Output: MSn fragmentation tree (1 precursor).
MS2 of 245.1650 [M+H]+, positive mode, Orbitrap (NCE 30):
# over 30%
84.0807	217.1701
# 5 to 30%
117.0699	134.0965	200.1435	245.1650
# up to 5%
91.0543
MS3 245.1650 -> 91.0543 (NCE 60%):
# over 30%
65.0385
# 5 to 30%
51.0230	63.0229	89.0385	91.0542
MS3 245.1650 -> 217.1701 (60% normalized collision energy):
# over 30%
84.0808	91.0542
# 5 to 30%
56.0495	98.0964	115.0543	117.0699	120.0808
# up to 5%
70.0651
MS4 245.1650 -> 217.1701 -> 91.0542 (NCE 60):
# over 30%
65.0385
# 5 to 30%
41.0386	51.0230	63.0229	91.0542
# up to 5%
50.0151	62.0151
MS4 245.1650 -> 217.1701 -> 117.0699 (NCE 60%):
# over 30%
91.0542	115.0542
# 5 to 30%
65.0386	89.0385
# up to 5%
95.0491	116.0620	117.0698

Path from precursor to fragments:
C15H21N2O+ -(C8H14N2O)-> C7H7+
C15H21N2O+ -(CO)-> C14H21N2+ -(C7H14N2)-> C7H7+
C15H21N2O+ -(CO)-> C14H21N2+ -(C5H12N2)-> C9H9+
1. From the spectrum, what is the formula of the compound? C15H20N2O
2. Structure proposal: O=C1NC(Cc2ccccc2)CN2CCCCC12
3. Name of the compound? Verruculotoxin
4. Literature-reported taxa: Talaromyces verruculosus
